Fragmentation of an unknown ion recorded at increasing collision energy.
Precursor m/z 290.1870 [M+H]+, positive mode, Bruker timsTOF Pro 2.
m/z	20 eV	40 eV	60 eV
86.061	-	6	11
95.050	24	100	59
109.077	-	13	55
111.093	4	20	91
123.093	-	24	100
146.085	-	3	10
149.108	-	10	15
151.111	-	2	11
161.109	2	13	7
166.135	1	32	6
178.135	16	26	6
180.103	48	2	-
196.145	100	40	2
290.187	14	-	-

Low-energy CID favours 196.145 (C10H18N3O+), whereas high-energy CID favours 123.093 (C7H11N2+).
Main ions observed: 196.145 C10H18N3O+, 180.103 C10H14NO2+, 178.135 C10H16N3+, 166.135 C9H16N3+, 161.109 C10H13N2+, 149.108 C9H13N2+, 123.093 C7H11N2+, 111.093 C6H11N2+. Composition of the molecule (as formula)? C16H23N3O2. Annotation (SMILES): Cc1nn(C)c(C)c1C1OCCC1NC(=O)C=C1CCC1. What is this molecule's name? 2-cyclobutylidene-N-[(2R,3S)-2-(1,3,5-trimethyl-1H-pyrazol-4-yl)oxolan-3-yl]acetamide.
